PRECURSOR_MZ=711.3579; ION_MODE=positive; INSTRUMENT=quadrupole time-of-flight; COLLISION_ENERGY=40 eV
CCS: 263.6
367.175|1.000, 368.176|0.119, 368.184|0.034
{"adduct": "[2M+Na]+", "formula": "C18H24N4O3", "fragments": "367.175 C18H24N4NaO3+"}
